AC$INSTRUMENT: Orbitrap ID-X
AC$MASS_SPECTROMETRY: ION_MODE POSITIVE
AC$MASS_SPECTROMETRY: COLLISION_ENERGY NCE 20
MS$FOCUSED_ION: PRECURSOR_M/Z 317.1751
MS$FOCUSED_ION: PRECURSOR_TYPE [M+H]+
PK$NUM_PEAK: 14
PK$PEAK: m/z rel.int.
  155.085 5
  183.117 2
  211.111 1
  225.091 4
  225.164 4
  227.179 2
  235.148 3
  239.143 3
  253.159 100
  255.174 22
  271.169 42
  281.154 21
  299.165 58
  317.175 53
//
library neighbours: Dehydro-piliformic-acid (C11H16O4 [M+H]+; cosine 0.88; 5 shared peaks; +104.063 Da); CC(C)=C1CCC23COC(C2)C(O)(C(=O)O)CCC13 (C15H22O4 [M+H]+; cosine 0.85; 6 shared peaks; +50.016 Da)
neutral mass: 316.1675
formula: C19H24O4
fragments: 299.165 C19H23O3+; 281.154 C19H21O2+; 271.169 C18H23O2+; 255.174 C18H23O+; 253.159 C18H21O+; 225.164 C17H21+; 225.091 C15H13O2+; 155.085 C12H11+
class: Carboxylic acids and derivatives / Dicarboxylic acids and derivatives
smiles: C=CC1(C)C=C2C(=O)OC(=O)C3=C(CCCC3(C)C)C2(O)CC1
